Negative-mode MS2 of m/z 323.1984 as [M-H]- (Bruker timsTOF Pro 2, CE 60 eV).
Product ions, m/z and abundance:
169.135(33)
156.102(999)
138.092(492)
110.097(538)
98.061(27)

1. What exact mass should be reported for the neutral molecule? 324.2049
2. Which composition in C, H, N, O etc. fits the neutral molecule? C17H28N2O4
3. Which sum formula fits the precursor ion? C17H27N2O4-
4. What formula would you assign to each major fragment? 169.135 C9H17N2O-, 156.102 C8H14NO2-, 138.092 C8H12NO-, 110.097 C7H12N-
5. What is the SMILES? O=C(O)CCC1CCCCN1C(=O)CN1CCCCCCC1=O
